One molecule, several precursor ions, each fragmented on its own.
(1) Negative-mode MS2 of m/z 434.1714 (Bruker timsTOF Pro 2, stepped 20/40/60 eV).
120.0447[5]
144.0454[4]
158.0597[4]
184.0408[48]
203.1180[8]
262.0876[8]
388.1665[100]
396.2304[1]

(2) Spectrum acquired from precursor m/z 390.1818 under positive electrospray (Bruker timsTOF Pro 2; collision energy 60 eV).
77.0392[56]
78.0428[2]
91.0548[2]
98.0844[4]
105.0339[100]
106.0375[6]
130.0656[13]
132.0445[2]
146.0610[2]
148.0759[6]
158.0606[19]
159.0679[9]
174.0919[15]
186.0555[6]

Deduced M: 389.1732 from 434.1714 as [M+HCOO]-; 389.1745 from 390.1818 as [M+H]+.
Question: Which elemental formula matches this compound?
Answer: C23H23N3O3
Question: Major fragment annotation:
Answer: from the [M+HCOO]- precursor, 388.1665 C23H22N3O3-; 203.1180 C12H15N2O-; 184.0408 C11H6NO2-; 144.0454 C9H6NO-; 120.0447 C7H6NO-
Question: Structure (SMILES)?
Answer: O=C(Cn1ccc(=O)c2ccccc21)N1CCCN(C(=O)c2ccccc2)CC1
Question: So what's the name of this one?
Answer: 1-[2-(4-benzoyl-1,4-diazepan-1-yl)-2-oxoethyl]-1,4-dihydroquinolin-4-one
